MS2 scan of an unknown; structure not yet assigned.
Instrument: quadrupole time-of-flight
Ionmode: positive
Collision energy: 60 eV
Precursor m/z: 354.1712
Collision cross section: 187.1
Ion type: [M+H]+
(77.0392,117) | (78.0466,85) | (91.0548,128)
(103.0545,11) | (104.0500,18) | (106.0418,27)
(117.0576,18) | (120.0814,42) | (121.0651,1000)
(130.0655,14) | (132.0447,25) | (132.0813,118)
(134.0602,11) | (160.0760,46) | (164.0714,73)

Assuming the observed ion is [M+H]+, M is 354.1712 - 1.0073 = 353.1639 Da.
Within 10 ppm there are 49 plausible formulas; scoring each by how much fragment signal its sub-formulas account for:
C18H24FNO5 +0.2 ppm, 97%
C14H23N7O2S +1.5 ppm, 97%
C21H23NO4 +3.4 ppm, 97%
C16H21F2N5O2 -6.8 ppm, 100%
C14H20FN7O3 +7.8 ppm, 100%
Result: C21H23NO4 (+3.4 ppm, RDBE 11). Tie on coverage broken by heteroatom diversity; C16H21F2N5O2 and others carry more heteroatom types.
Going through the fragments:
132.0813 C9H10N+, loss of C12H14O4
121.0651 C8H9O+, loss of C13H15NO3; methoxybenzyl
91.0548 C7H7+, loss of C14H17NO4; benzyl/tropylium
78.0466 C6H6+, loss of C15H18NO4
77.0392 C6H5+, loss of C15H19NO4; phenyl
Annotated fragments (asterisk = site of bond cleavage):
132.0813 *c1cccc2c1CCCN2*
121.0651 *Cc1ccc(OC)cc1
91.0548 *Cc1ccc(*)cc1
78.0466 *c1ccc(*)cc1
The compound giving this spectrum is methyl 1-[3-(4-methoxyphenyl)propanoyl]-1,2,3,4-tetrahydroquinoline-5-carboxylate, C21H23NO4, SMILES COC(=O)c1cccc2c1CCCN2C(=O)CCc1ccc(OC)cc1.
